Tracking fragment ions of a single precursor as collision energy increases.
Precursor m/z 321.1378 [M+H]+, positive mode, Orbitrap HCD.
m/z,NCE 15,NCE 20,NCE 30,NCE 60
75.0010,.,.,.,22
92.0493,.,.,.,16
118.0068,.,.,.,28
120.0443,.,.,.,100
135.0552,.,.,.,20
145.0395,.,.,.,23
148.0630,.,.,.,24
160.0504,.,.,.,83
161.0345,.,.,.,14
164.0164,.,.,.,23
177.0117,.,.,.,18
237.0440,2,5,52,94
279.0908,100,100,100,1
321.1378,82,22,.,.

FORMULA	C15H20N4O2S
SMILES	CCCSc1n[nH]c(=O)nc1Nc1ccccc1OC(C)C
